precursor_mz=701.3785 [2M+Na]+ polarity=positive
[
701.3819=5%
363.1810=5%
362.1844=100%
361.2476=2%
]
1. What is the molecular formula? C20H25N3O2
2. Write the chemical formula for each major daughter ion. 362.1844 C20H25N3NaO2+
3. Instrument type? Bruker timsTOF Pro 2
4. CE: 20 eV
5. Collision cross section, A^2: 259.7
